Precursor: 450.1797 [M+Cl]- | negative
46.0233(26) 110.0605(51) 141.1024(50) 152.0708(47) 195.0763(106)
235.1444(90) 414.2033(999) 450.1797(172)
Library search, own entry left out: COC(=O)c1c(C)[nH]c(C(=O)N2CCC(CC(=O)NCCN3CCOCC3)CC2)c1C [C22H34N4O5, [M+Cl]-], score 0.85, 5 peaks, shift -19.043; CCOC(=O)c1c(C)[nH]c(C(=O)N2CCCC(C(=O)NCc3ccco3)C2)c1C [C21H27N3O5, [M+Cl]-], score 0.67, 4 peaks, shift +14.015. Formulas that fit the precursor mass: C25H34ClNS (+0.6 ppm), C18H33F3NO4P (+0.9 ppm), C22H29N3O5 (-1.0 ppm), C21H35FNO2PS (-1.7 ppm), C23H33N3S2 (-3.1 ppm); 41 CHNOPSFCl formulas within 5 ppm. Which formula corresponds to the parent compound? C22H29N3O5. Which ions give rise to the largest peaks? 414.2033 C22H28N3O5-; 235.1444 C13H19N2O2-; 152.0708 C8H10NO2-; 110.0605 C6H8NO-. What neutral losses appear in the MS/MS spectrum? ClH (hydrogen chloride) to 414.2033. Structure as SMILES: c1(CNC(=O)CC2CCN(C(=O)c3[nH]c(C)c(C(=O)OC)c3C)CC2)ccc(C)o1. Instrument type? Orbitrap ID-X, MSn scans merged into one pseudo-MS2. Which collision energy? merged NCE 15/20/40/60.
